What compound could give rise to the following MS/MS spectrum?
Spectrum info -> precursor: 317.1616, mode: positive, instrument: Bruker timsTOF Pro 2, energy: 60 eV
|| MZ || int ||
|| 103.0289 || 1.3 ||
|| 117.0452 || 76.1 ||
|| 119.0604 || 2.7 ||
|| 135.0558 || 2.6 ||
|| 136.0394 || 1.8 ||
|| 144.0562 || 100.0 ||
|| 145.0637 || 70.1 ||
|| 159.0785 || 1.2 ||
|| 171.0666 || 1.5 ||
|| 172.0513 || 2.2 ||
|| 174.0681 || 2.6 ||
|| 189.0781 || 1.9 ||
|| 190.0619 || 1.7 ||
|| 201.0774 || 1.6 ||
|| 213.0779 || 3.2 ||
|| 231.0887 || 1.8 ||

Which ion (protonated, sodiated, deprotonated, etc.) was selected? [M+H]+. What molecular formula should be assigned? C16H20N4O3. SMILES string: COC1CN(C(=O)c2ccnc(-c3ncc[nH]3)c2)C(C)(CO)C1.
